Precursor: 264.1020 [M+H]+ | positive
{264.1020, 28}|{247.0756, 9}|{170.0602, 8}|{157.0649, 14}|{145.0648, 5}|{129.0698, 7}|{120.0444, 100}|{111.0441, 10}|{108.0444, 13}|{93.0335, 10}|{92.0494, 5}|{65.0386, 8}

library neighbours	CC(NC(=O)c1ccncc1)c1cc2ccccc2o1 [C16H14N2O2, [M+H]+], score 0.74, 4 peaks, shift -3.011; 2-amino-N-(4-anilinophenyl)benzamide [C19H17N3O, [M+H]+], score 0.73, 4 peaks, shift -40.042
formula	C17H13NO2
neutral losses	H3N (ammonia) to 247.0756
smiles	Oc1ccccc1N=Cc1c(O)ccc2ccccc12
name	HAMNO
instrument	Orbitrap ID-X
collision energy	NCE 45
